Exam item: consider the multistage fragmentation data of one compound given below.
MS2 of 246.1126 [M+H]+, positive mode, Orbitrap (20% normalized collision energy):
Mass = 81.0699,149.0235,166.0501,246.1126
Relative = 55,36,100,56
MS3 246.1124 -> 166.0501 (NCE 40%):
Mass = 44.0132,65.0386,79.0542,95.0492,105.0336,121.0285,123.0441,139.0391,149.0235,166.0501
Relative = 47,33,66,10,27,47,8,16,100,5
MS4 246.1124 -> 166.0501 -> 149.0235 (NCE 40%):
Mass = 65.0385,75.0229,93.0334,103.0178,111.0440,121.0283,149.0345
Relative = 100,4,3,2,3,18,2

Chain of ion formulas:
C14H16NO3+ -(C6H8)-> C8H8NO3+ -(H3N)-> C8H5O3+
Composition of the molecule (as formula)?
C14H15NO3
Identified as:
3-[(cyclohex-3-en-1-yl)carbamoyl]benzoic acid
Structural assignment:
O=C(O)c1cccc(C(=O)NC2CC=CCC2)c1
